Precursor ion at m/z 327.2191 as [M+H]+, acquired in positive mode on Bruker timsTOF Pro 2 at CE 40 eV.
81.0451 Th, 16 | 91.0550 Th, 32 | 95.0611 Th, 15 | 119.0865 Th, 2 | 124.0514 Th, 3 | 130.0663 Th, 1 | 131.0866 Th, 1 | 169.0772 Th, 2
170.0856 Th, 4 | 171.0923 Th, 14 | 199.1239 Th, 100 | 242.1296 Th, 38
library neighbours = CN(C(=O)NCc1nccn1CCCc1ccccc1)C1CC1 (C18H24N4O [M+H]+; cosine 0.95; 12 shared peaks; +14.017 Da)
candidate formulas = C19H26N4O (+3.6 ppm), C9H24F2N10O (+4.8 ppm), C14H26F4N4 (+7.6 ppm); 18 CHNOPSFCl formulas within 10 ppm
formula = C19H26N4O
diagnostic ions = 91.0550 = benzyl/tropylium
rdbe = 9
smiles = CC1(C)CCN1C(=O)NCc1nccn1CCCc1ccccc1
